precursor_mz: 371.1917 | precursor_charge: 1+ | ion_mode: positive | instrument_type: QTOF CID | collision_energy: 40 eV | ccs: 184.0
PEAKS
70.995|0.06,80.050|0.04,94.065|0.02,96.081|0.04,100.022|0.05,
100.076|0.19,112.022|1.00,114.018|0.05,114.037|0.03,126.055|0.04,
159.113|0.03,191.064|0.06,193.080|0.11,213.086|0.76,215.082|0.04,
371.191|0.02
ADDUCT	[M+H]+
FORMULA	C17H27FN4O2S
GROUPS	amide, tertiary amine, morpholine, pyrrolidine, thiazole
SMILES	Cc1nc(CN2CC(F)CC2CN(C)C(=O)C2CN(C)CCO2)cs1
